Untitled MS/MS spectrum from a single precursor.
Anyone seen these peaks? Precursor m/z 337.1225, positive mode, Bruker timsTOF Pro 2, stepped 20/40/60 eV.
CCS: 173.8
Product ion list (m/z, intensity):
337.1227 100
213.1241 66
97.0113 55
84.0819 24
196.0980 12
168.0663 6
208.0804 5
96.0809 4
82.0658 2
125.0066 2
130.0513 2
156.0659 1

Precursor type [M+H]+; M(neutral) = 337.1225 - 1.0073 = 336.1152 Da.
Elemental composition C16H20N2O4S (+2.5 ppm, RDBE 8), picked from 79 formulas within 10 ppm.
Proposed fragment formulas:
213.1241 C10H17N2O3+, loss of C6H4OS
208.0804 C11H14NOS+, loss of C5H7NO3
196.0980 C10H14NO3+, loss of C6H7NOS
168.0663 C8H10NO3+, loss of C8H11NOS
97.0113 C5H5S+, loss of C11H16N2O4
96.0809 C6H10N+, loss of C10H11NO4S
84.0819 C5H10N+, loss of C11H11NO4S; tetrahydropyridinium (piperidine type)
Spectrum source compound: O=C(O)C1CC(=O)N(C2CCN(C(=O)Cc3ccsc3)CC2)C1, C16H20N2O4S.
